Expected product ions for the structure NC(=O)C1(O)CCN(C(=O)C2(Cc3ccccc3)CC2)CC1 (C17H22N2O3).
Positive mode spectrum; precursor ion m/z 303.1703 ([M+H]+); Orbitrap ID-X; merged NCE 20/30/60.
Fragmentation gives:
DOMINANT, above 30% of base peak: 159.0806 / 91.0539 / 131.0854 | INTERMEDIATE, 5-30%: 127.0867 / 129.0696 / 303.1710 / 116.0618 / 103.0540
